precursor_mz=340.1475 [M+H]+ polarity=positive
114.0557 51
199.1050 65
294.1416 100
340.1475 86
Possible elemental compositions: C16H19F2N3O3 (+2.3 ppm), C12H26N3O4PS (+6.1 ppm), C18H26ClNOS (-6.3 ppm), C16H22ClF4N (+7.5 ppm), C13H23F2N3O3S (-7.7 ppm); 48 CHNOPSFCl formulas within 10 ppm. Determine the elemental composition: C16H19F2N3O3. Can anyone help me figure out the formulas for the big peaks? 294.1416 C15H18F2N3O+, 199.1050 C10H13F2N2+, 114.0557 C5H8NO2+. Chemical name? (2S,5R)-5-[4-(2,5-difluorophenyl)piperazine-1-carbonyl]pyrrolidine-2-carboxylic acid. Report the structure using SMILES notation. O=C(O)C1CCC(C(=O)N2CCN(c3cc(F)ccc3F)CC2)N1. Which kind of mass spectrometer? Bruker timsTOF Pro 2. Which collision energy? 20 eV. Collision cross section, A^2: 180.4.
